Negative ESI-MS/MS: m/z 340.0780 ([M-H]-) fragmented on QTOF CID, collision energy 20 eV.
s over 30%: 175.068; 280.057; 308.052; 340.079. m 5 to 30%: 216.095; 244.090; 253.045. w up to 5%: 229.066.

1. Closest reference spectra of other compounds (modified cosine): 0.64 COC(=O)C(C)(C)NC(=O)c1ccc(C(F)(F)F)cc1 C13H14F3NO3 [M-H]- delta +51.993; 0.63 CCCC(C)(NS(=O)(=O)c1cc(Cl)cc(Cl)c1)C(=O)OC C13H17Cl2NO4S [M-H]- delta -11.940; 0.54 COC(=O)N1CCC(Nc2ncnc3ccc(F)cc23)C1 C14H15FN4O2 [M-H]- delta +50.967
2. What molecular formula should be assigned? C14H16FN3O4S
3. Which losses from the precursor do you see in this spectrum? CH4O (methanol) to 308.052
4. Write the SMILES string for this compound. COC(=O)C(C)(C)NS(=O)(=O)c1ccc(-n2cccn2)c(F)c1
